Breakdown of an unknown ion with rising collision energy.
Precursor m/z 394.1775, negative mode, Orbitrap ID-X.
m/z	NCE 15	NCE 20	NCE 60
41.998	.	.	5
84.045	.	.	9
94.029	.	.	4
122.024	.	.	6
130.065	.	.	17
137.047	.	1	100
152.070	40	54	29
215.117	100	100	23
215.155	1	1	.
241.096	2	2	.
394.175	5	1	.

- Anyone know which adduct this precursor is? [M-H]-
- Which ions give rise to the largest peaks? 137.047 C7H7NO2-; 130.065 C9H8N-
- Top-ranked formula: C22H25N3O4
- Structure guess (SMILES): COc1cc(NC(=O)Nc2ccc3c(c2)CCCN3C(=O)C2CC2)cc(OC)c1
